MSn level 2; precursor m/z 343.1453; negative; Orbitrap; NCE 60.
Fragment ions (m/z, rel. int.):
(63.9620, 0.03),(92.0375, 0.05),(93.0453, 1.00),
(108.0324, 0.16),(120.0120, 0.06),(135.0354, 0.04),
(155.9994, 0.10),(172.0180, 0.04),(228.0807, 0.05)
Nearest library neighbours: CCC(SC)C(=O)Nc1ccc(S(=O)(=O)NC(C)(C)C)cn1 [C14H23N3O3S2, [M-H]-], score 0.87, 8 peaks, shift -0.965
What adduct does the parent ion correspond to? [M-H]-
Identify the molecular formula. C14H24N4O4S
Which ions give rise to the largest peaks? 228.0807 C9H14N3O2S-, 172.0180 C5H6N3O2S-, 155.9994 C5H4N2O2S-, 120.0120 C3H6NO2S-, 93.0453 C5H5N2-, 92.0375 C5H4N2-, 63.9620 O2S-
SMILES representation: CCC(CO)NC(=O)Nc1ccc(S(=O)(=O)NC(C)(C)C)cn1
